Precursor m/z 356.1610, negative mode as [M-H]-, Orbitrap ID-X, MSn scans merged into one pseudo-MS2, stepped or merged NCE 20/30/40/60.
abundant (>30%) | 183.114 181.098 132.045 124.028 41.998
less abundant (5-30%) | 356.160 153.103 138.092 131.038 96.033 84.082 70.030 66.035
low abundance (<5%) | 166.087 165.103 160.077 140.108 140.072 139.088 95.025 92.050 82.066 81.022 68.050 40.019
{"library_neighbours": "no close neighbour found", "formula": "C19H23N3O4", "class": "Pyrroloindoles", "smiles": "CC(=O)N1c2ccccc2C2(O)CC3C(=O)NC(CC(C)C)C(=O)N3C12", "name": "Protubonine A"}
